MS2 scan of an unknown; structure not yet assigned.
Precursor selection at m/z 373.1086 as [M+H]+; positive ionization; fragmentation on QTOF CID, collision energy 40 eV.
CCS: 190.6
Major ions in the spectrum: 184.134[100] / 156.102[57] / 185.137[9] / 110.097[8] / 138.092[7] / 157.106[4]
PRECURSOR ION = C17H23Cl2N2O3+
FRAGMENTS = 184.134 C10H18NO2+, 156.102 C8H14NO2+, 138.092 C8H12NO+, 110.097 C7H12N+
FORMULA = C17H22Cl2N2O3
RDBE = 7
GROUPS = ester; amide; tertiary amine; benzene ring; piperidine; aryl chloride
NAME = ethyl 1-{1-[(2,5-dichlorophenyl)carbamoyl]ethyl}piperidine-3-carboxylate
SMILES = CCOC(=O)C1CCCN(C(C)C(=O)Nc2cc(Cl)ccc2Cl)C1
